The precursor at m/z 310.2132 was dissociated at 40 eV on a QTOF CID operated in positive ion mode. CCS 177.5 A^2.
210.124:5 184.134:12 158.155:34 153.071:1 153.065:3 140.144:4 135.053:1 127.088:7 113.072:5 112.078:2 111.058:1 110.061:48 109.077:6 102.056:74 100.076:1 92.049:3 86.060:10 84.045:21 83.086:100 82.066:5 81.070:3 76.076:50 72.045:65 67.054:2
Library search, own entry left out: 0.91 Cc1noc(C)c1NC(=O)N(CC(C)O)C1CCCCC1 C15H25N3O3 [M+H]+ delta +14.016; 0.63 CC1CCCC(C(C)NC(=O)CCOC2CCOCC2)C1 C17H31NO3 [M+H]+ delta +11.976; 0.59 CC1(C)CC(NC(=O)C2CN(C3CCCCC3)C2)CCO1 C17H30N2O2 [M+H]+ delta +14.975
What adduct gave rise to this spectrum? [M+H]+
Formula: C16H27N3O3
Fragment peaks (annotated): 184.134 C10H18NO2+; 158.155 C9H20NO+; 110.061 C6H8NO+; 102.056 C4H8NO2+; 84.045 C4H6NO+; 83.086 C6H11+; 76.076 C3H10NO+; 72.045 C3H6NO+
Structure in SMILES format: CCc1noc(C)c1NC(=O)N(CC(C)O)C1CCCCC1
